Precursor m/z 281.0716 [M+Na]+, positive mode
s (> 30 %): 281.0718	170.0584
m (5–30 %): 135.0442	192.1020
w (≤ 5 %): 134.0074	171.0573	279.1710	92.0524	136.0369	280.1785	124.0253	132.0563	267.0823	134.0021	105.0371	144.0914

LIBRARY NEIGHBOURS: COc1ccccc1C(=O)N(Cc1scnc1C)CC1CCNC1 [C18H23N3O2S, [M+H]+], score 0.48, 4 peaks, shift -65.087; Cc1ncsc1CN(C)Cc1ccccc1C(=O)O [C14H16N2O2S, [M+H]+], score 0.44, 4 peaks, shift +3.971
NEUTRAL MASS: 258.0827
CANDIDATE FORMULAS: C14H14N2OS (-1.2 ppm), C16H15ClO (+4.8 ppm), C12H19O2PS (-7.6 ppm), C11H15ClF4 (+9.8 ppm); 26 CHNOPSFCl formulas within 10 ppm
FORMULA: C14H14N2OS
FRAGMENTS: 170.0584 C9H9NNaO+
SMILES: O=C(CCSc1ccccn1)Nc1ccccc1
INSTRUMENT: Bruker timsTOF Pro 2
COLLISION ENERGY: stepped 20/40/60 eV
CCS: 164.9
